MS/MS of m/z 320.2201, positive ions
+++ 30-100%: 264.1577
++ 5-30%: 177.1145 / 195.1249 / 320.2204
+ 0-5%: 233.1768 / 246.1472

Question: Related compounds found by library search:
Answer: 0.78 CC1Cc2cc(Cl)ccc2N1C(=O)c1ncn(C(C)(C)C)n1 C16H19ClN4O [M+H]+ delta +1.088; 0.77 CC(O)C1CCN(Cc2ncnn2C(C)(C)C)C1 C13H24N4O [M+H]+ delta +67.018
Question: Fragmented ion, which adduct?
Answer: [M+H]+
Question: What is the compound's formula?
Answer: C15H25N7O
Question: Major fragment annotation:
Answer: 264.1577 C11H18N7O+; 195.1249 C9H15N4O+; 177.1145 C9H13N4+
Question: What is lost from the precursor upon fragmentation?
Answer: C4H8 (butene) to 264.1577
Question: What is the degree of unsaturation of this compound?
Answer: 7
Question: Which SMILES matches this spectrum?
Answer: CC(C)(C)n1ncnc1CN1CCCC(O)(Cn2ccnn2)C1
Question: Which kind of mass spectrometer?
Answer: Bruker timsTOF Pro 2
Question: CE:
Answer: 20 eV
Question: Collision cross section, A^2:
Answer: 172.2
